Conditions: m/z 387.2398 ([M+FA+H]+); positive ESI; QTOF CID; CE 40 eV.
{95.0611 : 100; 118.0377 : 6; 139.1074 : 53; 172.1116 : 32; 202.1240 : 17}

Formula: C20H28N4O
Smiles: CCN(Cc1cnn(C)c1)C(=O)C1CCN(Cc2ccccc2)CC1
